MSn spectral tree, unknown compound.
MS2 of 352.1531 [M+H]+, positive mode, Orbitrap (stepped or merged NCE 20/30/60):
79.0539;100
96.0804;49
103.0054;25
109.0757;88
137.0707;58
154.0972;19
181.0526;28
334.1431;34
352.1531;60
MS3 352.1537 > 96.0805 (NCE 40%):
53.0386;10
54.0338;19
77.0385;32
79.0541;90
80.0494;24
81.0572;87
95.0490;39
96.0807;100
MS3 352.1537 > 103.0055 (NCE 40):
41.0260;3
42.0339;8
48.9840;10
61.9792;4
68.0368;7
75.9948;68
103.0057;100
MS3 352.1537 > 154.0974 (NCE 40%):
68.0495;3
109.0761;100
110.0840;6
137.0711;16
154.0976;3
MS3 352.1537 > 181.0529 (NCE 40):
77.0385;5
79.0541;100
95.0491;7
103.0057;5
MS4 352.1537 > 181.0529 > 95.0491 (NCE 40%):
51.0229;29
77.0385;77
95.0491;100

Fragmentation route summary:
C16H23ClN5O2+ -(C10H13ClN4O2)-> C6H10N+
C16H23ClN5O2+ -(C13H19N3O2)-> C3H4ClN2+
C16H23ClN5O2+ -(C9H11ClN2O)-> C7H12N3O+
C16H23ClN5O2+ -(C7H13N3O2)-> C9H10ClN2+
{"formula": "C16H22ClN5O2", "smiles": "Cc1cc(CC(=O)NC2CC(Cn3cc(Cl)cn3)CC2O)n(C)n1"}
